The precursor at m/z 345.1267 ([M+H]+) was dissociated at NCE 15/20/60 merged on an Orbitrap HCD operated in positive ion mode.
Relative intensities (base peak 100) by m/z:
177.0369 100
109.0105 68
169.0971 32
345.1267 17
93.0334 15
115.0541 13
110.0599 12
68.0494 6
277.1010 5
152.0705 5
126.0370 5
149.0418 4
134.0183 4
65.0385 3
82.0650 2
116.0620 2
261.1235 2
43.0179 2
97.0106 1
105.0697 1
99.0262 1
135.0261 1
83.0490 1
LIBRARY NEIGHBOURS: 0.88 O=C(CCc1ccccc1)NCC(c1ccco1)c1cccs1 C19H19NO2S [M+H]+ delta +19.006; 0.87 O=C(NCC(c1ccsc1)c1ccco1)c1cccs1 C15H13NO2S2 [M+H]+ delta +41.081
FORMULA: C18H20N2O3S
FRAGMENTS: 177.0369 C10H9OS+; 169.0971 C8H13N2O2+; 110.0599 C6H8NO+; 109.0105 C6H5S+; 93.0334 C6H5O+
SMILES: Cc1noc(C)c1CCC(=O)NCC(c1ccsc1)c1ccco1
